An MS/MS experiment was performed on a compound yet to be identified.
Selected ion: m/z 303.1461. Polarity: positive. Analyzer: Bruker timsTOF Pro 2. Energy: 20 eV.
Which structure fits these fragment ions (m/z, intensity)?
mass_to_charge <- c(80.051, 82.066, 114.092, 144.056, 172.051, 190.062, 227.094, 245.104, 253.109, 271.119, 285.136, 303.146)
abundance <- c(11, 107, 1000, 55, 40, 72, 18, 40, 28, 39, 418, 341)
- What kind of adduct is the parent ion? [M+H]+
- Neutral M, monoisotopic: 302.1379
- What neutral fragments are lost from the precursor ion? H2O (water) to 285.136
- So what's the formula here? C15H18N4O3
- Which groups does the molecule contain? amide; alcohol; methoxy; pyridine; pyrrolidine; pyrazole
- Annotated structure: C1(CO)CC(OC)CN1C(=O)c1cc(-n2cccn2)ccn1
